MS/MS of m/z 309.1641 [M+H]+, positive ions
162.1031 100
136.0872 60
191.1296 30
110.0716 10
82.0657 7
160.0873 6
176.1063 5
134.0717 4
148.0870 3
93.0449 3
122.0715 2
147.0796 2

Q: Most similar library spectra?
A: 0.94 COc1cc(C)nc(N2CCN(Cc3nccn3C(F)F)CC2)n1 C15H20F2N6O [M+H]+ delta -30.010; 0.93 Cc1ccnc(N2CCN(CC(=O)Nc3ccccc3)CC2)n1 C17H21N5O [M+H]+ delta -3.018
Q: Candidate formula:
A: C14H18F2N6
Q: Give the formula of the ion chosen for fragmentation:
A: C14H19F2N6+
Q: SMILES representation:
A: Cc1ccnc(N2CCN(Cc3nccn3C(F)F)CC2)n1
Q: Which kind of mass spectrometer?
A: Bruker timsTOF Pro 2
Q: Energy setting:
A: 40 eV
Q: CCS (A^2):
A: 172.0
